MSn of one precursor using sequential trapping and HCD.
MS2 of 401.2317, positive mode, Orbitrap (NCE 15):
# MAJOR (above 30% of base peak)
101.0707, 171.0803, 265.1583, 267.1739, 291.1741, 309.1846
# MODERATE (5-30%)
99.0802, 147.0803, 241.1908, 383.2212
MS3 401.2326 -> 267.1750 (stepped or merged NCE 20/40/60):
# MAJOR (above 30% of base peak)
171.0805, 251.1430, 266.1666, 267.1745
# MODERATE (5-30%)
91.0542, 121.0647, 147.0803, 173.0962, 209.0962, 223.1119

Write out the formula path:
C24H33O5+ -(C5H10O4)-> C19H23O+
Adduct: [M+H]+
Formula: C24H32O5
Smiles: CCC(=O)OC1(C(C)=O)CCC2C3CCC4=CC(=O)C=CC4(C)C3C(O)CC21C
Name: deprodone propionate
